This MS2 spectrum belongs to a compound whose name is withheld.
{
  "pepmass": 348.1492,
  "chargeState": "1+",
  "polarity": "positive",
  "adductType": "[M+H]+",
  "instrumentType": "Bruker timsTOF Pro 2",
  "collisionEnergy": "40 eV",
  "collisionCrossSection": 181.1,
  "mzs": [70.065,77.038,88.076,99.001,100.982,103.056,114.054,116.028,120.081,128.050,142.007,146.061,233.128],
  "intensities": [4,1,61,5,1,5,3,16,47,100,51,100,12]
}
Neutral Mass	347.1416
Precursor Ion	C16H22N5O2S+
Fragments	233.128 C13H17N2O2+, 146.061 C9H8NO+, 142.007 C4H4N3OS+, 128.050 C9H6N+, 120.081 C8H10N+, 116.028 C3H6N3S+, 99.001 C3H3N2S+, 88.076 C4H10NO+
Formula	C16H21N5O2S
Rdbe	9
Groups	tertiary amine; urea; benzene ring; morpholine
Smiles	Cc1nnc(NC(=O)NCC(c2ccccc2)N2CCOCC2)s1
